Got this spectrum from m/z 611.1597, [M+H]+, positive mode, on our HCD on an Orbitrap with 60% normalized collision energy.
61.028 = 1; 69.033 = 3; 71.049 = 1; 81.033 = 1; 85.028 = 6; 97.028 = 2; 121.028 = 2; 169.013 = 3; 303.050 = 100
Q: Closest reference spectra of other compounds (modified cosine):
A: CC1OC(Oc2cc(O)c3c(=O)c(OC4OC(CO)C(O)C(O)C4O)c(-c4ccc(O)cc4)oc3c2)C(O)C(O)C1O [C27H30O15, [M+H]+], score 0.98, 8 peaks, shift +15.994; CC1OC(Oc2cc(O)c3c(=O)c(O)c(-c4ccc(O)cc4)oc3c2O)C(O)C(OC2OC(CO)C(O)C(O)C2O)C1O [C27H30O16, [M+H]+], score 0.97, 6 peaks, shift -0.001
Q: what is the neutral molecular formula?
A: C27H30O16
Q: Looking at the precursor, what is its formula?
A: C27H31O16+
Q: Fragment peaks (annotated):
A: 303.050 C15H11O7+; 85.028 C4H5O2+
Q: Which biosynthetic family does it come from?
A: Shikimates and Phenylpropanoids; Flavonoids; Flavonols
Q: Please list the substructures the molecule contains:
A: phenol; alcohol; glycoside; benzene ring
Q: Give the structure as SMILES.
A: CC1OC(Oc2cc(O)c3c(=O)c(OC4OC(CO)C(O)C(O)C4O)c(-c4ccc(O)cc4)oc3c2O)C(O)C(O)C1O
Q: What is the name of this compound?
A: Sinocrassoside C1
Q: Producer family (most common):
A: Crassulaceae
